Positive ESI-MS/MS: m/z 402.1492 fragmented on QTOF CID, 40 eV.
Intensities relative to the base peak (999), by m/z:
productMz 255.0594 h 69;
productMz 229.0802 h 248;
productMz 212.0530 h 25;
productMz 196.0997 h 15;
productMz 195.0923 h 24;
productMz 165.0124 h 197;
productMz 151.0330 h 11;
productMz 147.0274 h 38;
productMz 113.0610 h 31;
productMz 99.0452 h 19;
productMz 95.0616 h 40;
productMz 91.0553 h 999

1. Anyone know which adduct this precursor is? [M+H]+
2. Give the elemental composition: C20H23N3O4S
3. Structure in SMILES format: COCC(C)(CC(=O)O)NC(=O)c1cc2c(C)nn(Cc3ccccc3)c2s1
4. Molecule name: 3-({1-benzyl-3-methyl-1H-thieno[2,3-c]pyrazol-5-yl}formamido)-4-methoxy-3-methylbutanoic acid
